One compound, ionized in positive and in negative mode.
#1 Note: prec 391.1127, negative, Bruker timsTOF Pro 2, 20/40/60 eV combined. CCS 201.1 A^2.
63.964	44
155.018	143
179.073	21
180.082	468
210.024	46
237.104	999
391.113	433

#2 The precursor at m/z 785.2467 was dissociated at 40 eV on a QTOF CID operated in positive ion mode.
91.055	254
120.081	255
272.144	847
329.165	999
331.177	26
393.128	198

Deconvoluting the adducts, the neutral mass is 392.1200 from 391.1127 as [M-H]-; 392.1197 from 785.2467 as [2M+H]+.
formula: C22H20N2O3S
fragments: from the [M-H]- precursor, 237.104 C15H13N2O-; 210.024 C9H8NO3S-; 180.082 C13H10N-; 155.018 C7H7O2S-; 63.964 O2S-
smiles: O=C(CNS(=O)(=O)Cc1ccccc1)Nc1ccc2c(c1)Cc1ccccc1-2
